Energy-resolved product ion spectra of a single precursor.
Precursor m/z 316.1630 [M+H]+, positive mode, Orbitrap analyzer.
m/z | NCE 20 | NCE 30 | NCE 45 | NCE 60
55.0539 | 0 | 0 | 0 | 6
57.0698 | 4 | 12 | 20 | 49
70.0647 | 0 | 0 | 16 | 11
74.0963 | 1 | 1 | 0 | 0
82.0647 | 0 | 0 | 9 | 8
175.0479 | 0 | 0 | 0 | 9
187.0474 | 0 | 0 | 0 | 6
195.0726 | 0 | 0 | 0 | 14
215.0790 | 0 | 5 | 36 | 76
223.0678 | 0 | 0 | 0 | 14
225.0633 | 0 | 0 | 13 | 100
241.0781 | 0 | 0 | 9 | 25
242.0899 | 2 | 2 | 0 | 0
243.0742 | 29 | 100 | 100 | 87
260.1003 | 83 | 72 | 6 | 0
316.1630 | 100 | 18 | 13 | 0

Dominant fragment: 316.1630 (C15H21F3N3O+) at low energy, 225.0633 (C11H8F3N2+) at high energy.
FRAGMENTS	260.1003 C11H13F3N3O+, 243.0742 C11H10F3N2O+, 225.0633 C11H8F3N2+, 223.0678 C11H9F2N2O+, 215.0790 C10H10F3N2+, 195.0726 C10H9F2N2+, 70.0647 C4H8N+, 57.0698 C4H9+
FORMULA	C15H20F3N3O
SMILES	CC(C)(C)NC(=O)C1CCN(c2cccc(C(F)(F)F)n2)C1
NAME	N-tert-butyl-1-[6-(trifluoromethyl)pyridin-2-yl]pyrrolidine-3-carboxamide
